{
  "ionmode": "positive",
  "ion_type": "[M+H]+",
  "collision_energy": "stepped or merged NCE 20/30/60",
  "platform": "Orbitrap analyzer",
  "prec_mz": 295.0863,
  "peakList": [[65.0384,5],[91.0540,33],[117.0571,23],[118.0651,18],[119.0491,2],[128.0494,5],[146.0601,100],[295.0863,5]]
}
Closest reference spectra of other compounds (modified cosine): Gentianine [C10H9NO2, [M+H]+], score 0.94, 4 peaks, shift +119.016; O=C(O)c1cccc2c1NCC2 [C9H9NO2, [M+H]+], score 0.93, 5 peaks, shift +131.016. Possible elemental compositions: C12H14N4O3S (+1.2 ppm), C14H15ClF4 (-2.8 ppm), C7H9F3N8O2 (-3.5 ppm), C17H11FN2O2 (-4.9 ppm); 26 CHNOPSFCl formulas within 5 ppm. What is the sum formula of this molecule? C12H14N4O3S. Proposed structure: c1(O)ccc(-n2cc(CNS(=O)(=O)C3CC3)nn2)cc1.
